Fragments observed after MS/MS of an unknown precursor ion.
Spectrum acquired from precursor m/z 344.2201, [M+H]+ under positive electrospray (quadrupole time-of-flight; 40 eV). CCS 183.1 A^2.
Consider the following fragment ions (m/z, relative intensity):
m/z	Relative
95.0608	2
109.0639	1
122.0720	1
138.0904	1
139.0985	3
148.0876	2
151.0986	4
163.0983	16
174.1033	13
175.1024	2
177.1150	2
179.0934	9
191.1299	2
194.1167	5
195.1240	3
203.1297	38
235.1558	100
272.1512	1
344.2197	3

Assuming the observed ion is [M+H]+, M is 344.2201 - 1.0073 = 343.2128 Da.
Of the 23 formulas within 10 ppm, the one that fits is C17H25N7O (+2.2 ppm, RDBE 9).
Given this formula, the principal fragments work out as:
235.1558 C12H19N4O+, loss of C5H7N3
203.1297 C11H15N4+, loss of C6H11N3O
179.0934 C8H11N4O+, loss of C9H15N3
174.1033 C10H12N3+, loss of C7H14N4O
163.0983 C8H11N4+, loss of C9H15N3O
Explained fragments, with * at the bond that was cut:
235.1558 *CC1CC(OC)CN1c1cc(N(C)C)ncn1
203.1297 *CC1CC(*)CN1c1cc(N(C)C)ncn1
This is 6-[(2R,4R)-4-methoxy-2-{[(4-methylpyrimidin-2-yl)amino]methyl}pyrrolidin-1-yl]-N,N-dimethylpyrimidin-4-amine (C17H25N7O): n1ccc(C)nc1NCC1CC(OC)CN1c1cc(N(C)C)ncn1
Chiral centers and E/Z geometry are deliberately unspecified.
